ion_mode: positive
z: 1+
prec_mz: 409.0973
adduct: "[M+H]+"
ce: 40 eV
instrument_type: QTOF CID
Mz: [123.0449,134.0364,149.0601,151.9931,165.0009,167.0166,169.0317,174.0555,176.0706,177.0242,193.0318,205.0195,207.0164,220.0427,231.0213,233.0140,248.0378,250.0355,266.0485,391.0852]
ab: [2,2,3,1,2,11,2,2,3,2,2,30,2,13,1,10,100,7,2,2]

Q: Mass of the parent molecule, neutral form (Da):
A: 408.0892
Q: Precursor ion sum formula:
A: C20H17N4O4S+
Q: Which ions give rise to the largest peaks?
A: 248.0378 C12H10NO3S+, 220.0427 C11H10NO2S+
Q: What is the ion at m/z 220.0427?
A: C11H10NO2S+
Q: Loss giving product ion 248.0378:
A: C8H7N3O
Q: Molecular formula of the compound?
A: C20H16N4O4S
Q: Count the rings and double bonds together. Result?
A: 15
Q: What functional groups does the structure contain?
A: amide, methoxy, benzene ring, thiazole
Q: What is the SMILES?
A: COc1cccc(-c2nc(C(=O)Nc3cccc(-c4nnco4)c3)cs2)c1OC
Q: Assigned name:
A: 2-(2,3-dimethoxyphenyl)-N-[3-(1,3,4-oxadiazol-2-yl)phenyl]-1,3-thiazole-4-carboxamide
